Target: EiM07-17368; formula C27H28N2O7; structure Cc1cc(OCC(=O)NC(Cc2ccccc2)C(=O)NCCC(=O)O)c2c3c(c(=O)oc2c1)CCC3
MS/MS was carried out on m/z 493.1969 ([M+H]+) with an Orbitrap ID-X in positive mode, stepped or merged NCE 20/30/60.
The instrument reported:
{90.0548, 39} (C3H8NO2+)
{105.0695, 13} (C8H9+)
{117.0695, 10} (C9H9+)
{118.0773, 6}
{120.0806, 100} (C8H10N+)
{132.0804, 29} (C9H10N+)
{201.0906, 11} (C13H13O2+)
{217.0856, 12} (C13H13O3+)
{229.0856, 51} (C14H13O3+)
{257.0807, 24} (C15H13O4+)
{376.1542, 38} (C23H22NO4+)
{404.1493, 24} (C24H22NO5+)
